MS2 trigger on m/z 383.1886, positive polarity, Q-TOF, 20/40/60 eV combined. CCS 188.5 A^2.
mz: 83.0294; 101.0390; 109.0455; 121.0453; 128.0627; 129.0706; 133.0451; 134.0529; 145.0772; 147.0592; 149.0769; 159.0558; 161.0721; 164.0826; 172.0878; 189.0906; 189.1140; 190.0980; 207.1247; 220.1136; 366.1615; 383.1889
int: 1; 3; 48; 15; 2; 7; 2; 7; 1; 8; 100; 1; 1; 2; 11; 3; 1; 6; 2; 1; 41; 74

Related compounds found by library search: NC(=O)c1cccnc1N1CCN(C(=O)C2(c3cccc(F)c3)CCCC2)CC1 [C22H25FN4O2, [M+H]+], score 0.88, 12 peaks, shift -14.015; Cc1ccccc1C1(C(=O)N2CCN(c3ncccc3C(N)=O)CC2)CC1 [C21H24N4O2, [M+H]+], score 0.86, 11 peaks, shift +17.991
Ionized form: [M+H]+
Molecule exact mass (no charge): 382.1805
State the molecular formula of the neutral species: C21H23FN4O2
Identify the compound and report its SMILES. NC(=O)c1cccnc1N1CCN(C(=O)C2(c3cccc(F)c3)CCC2)CC1
